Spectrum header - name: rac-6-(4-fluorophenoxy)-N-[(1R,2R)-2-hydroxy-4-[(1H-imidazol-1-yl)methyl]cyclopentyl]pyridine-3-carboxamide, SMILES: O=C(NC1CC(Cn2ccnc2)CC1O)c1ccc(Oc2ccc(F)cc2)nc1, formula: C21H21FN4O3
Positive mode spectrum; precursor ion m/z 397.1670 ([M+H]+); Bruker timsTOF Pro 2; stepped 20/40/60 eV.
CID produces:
strong (>30%): 216.0463 [C12H7FNO2+] 397.1683 [C21H22FN4O3+]
medium (5-30%): 133.0456 160.0565 [C10H7FN+] 188.0516 [C11H7FNO+] 233.0728 [C12H10FN2O2+] 329.1305 [C18H18FN2O3+]
weak (<5%): 95.0135 97.0655 [C6H9O+] 122.0406
Ion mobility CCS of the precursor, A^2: 208.6
